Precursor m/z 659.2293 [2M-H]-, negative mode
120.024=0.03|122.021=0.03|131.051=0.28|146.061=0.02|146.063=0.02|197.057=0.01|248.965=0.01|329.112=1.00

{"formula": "C15H17F3N2O3", "smiles": "COC1(C(F)(F)F)CN(C(=O)NC2CCc3c(O)cccc32)C1", "name": "N-(4-hydroxy-2,3-dihydro-1H-inden-1-yl)-3-methoxy-3-(trifluoromethyl)azetidine-1-carboxamide", "instrument": "Bruker timsTOF Pro 2", "collision_energy": "20/40/60 eV combined", "ccs": "228.6"}
